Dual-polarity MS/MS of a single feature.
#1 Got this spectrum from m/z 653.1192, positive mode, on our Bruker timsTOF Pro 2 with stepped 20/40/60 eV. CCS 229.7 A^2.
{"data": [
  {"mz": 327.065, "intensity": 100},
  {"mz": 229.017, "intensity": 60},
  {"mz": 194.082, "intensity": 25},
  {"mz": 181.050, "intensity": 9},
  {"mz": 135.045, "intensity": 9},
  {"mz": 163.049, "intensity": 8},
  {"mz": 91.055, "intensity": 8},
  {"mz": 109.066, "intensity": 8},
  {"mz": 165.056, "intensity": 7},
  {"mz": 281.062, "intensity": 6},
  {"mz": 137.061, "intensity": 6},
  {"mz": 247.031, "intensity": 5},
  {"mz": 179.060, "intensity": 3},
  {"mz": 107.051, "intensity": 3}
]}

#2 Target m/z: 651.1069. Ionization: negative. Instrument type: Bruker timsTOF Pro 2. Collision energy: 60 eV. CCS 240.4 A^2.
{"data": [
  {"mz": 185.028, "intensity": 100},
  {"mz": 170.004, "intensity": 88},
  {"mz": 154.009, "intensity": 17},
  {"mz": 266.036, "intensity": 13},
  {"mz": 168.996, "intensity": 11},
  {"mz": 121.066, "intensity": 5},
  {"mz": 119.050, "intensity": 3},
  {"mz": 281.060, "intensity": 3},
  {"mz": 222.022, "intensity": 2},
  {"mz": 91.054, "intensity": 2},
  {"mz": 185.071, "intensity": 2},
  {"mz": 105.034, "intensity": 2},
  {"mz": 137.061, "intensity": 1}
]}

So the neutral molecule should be 326.0560 from 653.1192 as [2M+H]+; 326.0571 from 651.1069 as [2M-H]-.
Molecular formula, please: C13H14N2O6S. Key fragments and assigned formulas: from the [2M-H]- precursor, 185.028 C8H9O3S-; 168.996 C7H5O3S-; 121.066 C8H9O-. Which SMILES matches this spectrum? COc1ccc(CC(=O)O)cc1S(=O)(=O)Nc1cnoc1C.
